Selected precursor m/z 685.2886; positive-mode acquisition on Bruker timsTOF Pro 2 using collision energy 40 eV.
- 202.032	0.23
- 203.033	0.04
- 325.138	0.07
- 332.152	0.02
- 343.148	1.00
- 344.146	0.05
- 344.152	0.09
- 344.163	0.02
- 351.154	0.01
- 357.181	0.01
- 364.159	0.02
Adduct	[2M+H]+
Formula	C19H22N2O2S
Fragments	325.138 C19H21N2OS+; 202.032 C11H8NOS+
Name	5-[4-(2-methyl-1,3-thiazol-4-yl)benzoyl]-5-azaspiro[3.5]nonan-8-ol
Smiles	C12(CCC1)CC(O)CCN2C(=O)c1ccc(-c2csc(C)n2)cc1
